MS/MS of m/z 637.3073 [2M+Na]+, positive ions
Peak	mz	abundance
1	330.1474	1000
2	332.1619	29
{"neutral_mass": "307.1584", "formula": "C17H22FNO3", "instrument": "Bruker timsTOF Pro 2", "collision_energy": "40 eV", "ccs": "235.9"}
